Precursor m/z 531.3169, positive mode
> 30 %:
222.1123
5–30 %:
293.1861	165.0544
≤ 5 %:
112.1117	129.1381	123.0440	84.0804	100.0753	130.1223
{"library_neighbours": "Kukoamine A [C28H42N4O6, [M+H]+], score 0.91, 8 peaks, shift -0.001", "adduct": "[M+H]+", "candidate_formulas": "C31H47ClN2OS (-0.3 ppm), C20H46N6O8S (-0.3 ppm), C23H51ClN4O3S2 (+1.0 ppm), C28H42N4O6 (-1.5 ppm), C25H43FN4O7 (-3.7 ppm); 87 CHNOPSFCl formulas within 5 ppm", "formula": "C28H42N4O6", "class": "Phenols", "np_class": "Alkaloids; Ornithine alkaloids", "smiles": "c1c(CCC(=O)NCCCNCCCCN(CCCN)C(=O)CCc2ccc(O)c(O)c2)ccc(O)c1O", "name": "Kukoamine B", "reported_from": "Solanum tuberosum, Lycium chinense", "instrument": "Orbitrap ID-X", "collision_energy": "NCE 45"}
